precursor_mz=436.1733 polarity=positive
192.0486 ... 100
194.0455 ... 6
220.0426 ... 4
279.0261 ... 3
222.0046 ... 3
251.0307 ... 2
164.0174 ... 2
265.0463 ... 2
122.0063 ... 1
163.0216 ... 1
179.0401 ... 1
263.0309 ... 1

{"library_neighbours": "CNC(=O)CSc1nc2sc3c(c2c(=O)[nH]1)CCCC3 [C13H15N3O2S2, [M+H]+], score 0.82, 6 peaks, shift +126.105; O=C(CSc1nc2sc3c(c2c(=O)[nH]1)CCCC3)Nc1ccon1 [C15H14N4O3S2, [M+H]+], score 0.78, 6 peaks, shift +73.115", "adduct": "[M+H]+", "candidate_formulas": "C21H29N3O3S2 (+2.3 ppm), C14H23F6N7S (+4.7 ppm), C21H22ClN9 (-6.1 ppm), C18H30F5NOS2 (-6.6 ppm); 171 CHNOPSFCl formulas within 10 ppm", "formula": "C21H29N3O3S2", "smiles": "COCCn1c(SCC(=O)NC2CCCCC2)nc2sc3c(c2c1=O)CCCC3", "instrument": "Bruker timsTOF Pro 2", "collision_energy": "60 eV", "ccs": "211.1"}
